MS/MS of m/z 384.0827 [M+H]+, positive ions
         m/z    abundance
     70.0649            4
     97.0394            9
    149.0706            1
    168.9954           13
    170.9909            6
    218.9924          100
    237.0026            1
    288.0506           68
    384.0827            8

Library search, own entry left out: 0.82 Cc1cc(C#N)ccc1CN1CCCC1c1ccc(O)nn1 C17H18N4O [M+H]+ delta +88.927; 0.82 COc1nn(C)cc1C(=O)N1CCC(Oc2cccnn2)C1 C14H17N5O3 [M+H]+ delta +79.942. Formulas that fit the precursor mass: C16H15F2N3O4S (+0.8 ppm), C10H21Cl2F2N5O2S (-1.8 ppm), C12H19Cl2N5O5 (-2.4 ppm), C17H11F2N7S (-2.7 ppm); 79 CHNOPSFCl formulas within 5 ppm. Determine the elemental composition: C16H15F2N3O4S. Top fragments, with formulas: 288.0506 C12H12F2NO3S+, 218.9924 C8H5F2O3S+, 170.9909 C7H4FO2S+, 168.9954 C7H5O3S+, 97.0394 C4H5N2O+. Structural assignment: O=C(c1ccccc1S(=O)(=O)C(F)F)N1CCC(Oc2cccnn2)C1. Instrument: Orbitrap ID-X. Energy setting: 20% (normalized).
